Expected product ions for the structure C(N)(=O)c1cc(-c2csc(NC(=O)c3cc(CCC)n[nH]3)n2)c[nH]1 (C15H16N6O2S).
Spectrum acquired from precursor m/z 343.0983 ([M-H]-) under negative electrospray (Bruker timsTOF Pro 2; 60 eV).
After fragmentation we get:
> 30 %:
109.077 [C6H9N2-], 162.997, 157.028, 135.003, 190.007 [C8H4N3OS-]
5–30 %:
137.017, 177.078, 91.031 [C5H3N2-], 135.986, 122.007, 180.023, 134.035 [C6H4N3O-], 162.013 [C7H4N3S-], 103.031 [C6H3N2-], 80.037 [C4H4N2-], 129.032, 134.071 [C7H8N3-], 146.036, 120.999, 147.045
